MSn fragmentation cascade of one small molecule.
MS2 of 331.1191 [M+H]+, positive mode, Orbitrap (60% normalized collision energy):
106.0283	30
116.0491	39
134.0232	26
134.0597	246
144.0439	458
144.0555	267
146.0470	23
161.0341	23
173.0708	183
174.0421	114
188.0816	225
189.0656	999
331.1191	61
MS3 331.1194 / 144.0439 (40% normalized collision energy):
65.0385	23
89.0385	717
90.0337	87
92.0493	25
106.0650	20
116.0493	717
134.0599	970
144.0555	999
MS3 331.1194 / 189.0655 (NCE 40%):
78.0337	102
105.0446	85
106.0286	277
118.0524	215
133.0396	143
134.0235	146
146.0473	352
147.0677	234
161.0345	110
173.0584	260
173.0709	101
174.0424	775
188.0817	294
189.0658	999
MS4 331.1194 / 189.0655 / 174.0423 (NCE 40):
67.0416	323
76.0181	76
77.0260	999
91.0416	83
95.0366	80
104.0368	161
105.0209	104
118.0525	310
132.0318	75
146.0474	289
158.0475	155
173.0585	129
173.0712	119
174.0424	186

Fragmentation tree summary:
C19H15N4O2+, minus C10H9N3O gives C9H6NO+
1. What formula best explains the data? C19H14N4O2
2. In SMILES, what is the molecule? CCc1nc2cc(-c3noc(-c4cccc5[nH]ccc45)n3)ccc2o1
